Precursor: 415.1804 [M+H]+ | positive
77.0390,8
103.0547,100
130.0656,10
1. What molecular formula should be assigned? C21H26N4O3S
2. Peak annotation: 130.0656 C9H8N+, 77.0390 C6H5+
3. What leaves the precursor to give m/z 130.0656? C12H19N3O3S
4. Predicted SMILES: Cc1nn(Cc2coc(-c3ccccc3)n2)c(C)c1S(=O)(=O)N1CCC(C)CC1
5. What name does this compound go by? 1-({3,5-dimethyl-1-[(2-phenyl-1,3-oxazol-4-yl)methyl]-1H-pyrazol-4-yl}sulfonyl)-4-methylpiperidine
6. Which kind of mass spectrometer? Bruker timsTOF Pro 2
7. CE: 60 eV
8. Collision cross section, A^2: 203.2
